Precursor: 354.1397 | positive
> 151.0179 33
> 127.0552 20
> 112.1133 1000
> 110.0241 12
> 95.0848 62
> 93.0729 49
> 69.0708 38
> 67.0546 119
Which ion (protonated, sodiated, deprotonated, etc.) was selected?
[M+Na]+
What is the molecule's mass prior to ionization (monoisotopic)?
331.1508
Which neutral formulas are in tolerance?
C15H20F3N3O2 (-0.9 ppm), C13H28ClFNO3P (+7.7 ppm), C17H27ClFNS (-9.7 ppm); 41 CHNOPSFCl formulas within 10 ppm
So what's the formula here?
C15H20F3N3O2
Output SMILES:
FC(F)(F)c1nc(C2(NC(=O)C3CCC3)CCCCCC2)no1
MS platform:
Bruker timsTOF Pro 2
Collision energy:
60 eV
Collision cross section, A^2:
182.2
